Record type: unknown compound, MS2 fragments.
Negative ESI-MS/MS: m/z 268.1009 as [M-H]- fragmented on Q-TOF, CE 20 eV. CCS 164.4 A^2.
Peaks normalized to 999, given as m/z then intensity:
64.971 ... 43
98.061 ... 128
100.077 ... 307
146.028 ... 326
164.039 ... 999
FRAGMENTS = 164.039 C5H10NO3S-, 146.028 C5H8NO2S-, 100.077 C5H10NO-
FORMULA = C13H19NO3S
RDBE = 5
SMILES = C1(NS(=O)(=O)CCc2ccccc2)CCCC1O
